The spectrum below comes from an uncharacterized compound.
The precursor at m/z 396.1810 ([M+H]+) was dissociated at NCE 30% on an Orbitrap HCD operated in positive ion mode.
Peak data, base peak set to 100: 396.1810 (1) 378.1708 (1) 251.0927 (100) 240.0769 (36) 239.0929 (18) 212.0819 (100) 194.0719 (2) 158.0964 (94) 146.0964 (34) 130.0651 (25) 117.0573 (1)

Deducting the [M+H]+ adduct from the precursor gives 396.1810 - 1.0073 = 395.1737 Da.
Candidates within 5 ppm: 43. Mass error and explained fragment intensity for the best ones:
C20H26FNO6 -1.8 ppm, 67%
C24H21N5O -2.2 ppm, 91%
C16H23ClFN9 -3.0 ppm, 90%
C18H25F4NO4 +4.4 ppm, 70%
Equal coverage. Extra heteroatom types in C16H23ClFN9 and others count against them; C24H21N5O stands (-2.2 ppm, RDBE 17).
Product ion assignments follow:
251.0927 C14H11N4O+, loss of C10H11N
212.0819 C12H10N3O+, loss of C12H12N2
158.0964 C11H12N+, loss of C13H10N4O
146.0964 C10H12N+, loss of C14H10N4O
130.0651 C9H8N+, loss of C15H14N4O
This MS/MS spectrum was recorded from O=C(c1cc(-c2cnc3[nH]ccc3c2)ccn1)N1CC2(CCC2)C1c1cccnc1, which has the formula C24H21N5O.
